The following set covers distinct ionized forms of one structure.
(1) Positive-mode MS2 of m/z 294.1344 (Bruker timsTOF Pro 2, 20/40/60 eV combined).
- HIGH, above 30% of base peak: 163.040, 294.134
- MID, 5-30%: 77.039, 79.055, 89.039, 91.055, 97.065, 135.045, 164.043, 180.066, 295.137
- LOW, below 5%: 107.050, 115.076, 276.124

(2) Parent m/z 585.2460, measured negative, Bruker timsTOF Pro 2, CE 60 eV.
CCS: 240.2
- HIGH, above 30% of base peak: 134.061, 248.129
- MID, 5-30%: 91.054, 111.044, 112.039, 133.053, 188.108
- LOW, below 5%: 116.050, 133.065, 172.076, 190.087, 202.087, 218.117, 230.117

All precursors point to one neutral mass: 293.1271 from 294.1344 as [M+H]+; 293.1266 from 585.2460 as [2M-H]-.
{"formula": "C15H19NO5", "fragments": "from the [M+H]+ precursor, 180.066 C9H10NO3+; 163.040 C9H7O3+; 91.055 C7H7+; 79.055 C6H7+; 77.039 C6H5+", "smiles": "O=C(O)Cc1ccc(C(=O)NC2(CCO)CCOC2)cc1"}
